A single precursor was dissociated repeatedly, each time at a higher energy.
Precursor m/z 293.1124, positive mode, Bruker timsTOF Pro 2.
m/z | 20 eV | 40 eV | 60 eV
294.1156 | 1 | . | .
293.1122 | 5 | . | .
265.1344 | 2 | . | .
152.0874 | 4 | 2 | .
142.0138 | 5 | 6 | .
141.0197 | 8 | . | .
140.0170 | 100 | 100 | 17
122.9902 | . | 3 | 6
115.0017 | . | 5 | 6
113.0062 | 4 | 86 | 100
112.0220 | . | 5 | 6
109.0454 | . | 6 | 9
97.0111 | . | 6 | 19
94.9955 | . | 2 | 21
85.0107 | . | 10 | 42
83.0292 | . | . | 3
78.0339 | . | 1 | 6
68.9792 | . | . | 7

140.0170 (C6H6NOS+) rules the low-energy spectrum, and 113.0062 (C5H5OS+) rules the high-energy one.
Adduct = [M+H]+
Fragments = 140.0170 C6H6NOS+, 113.0062 C5H5OS+, 97.0111 C5H5S+, 94.9955 C5H3S+, 85.0107 C4H5S+
Formula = C15H17FN2OS
Smiles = CCN(Cc1cccc(F)c1)Cc1cc(C(N)=O)cs1
